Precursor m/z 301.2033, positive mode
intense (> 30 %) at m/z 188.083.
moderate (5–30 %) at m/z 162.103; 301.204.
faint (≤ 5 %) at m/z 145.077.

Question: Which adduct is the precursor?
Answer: [M+H]+
Question: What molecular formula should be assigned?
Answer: C17H24N4O
Question: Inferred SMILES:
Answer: CC1CCCCC1NC(=O)NCCc1nc2ccccc2[nH]1
Question: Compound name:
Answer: 3-[2-(1H-1,3-benzodiazol-2-yl)ethyl]-1-(2-methylcyclohexyl)urea
Question: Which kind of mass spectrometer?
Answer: Bruker timsTOF Pro 2
Question: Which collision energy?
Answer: 20 eV
Question: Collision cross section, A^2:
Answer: 178.6
